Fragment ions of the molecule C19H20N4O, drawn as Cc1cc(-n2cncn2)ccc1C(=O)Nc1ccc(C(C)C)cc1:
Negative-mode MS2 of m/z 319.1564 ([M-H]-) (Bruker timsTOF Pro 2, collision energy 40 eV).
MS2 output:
strong (>30%): 131.061 158.072 [C9H8N3-]
medium (5-30%): 68.025 [C2H2N3-] 130.053 157.065 303.125 [C18H15N4O-]
weak (<5%): 319.156 [C19H19N4O-]
CCS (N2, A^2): 198.6
